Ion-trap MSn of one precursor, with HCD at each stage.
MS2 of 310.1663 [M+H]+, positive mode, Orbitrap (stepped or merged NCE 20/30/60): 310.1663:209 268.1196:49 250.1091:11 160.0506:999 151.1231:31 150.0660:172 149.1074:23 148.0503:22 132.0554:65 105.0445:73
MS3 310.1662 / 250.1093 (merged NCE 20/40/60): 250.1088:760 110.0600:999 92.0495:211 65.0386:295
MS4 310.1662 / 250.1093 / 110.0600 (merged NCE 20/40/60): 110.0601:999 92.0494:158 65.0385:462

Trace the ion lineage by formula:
C17H20N5O+, minus C3H8O gives C14H12N5+
MolecularFormula: C17H19N5O. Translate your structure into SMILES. c12cc(C(=O)N(Cc3ccccn3)C(C)C)cnc1n[nH]c2C.
